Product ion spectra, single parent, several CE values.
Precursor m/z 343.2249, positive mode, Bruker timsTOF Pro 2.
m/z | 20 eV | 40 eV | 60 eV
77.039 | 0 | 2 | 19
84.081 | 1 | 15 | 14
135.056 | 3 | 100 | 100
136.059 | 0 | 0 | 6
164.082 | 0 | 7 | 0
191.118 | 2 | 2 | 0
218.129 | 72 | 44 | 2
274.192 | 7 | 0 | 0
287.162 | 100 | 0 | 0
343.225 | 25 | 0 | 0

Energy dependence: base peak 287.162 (C14H19N6O+) at low CE -> 135.056 (C7H7N2O+) at high CE.
{"adduct": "[M+H]+", "formula": "C18H26N6O", "smiles": "CC(C)(C)n1nc(C(=O)N2CCCC(n3cncn3)C2)cc1C1CC1"}
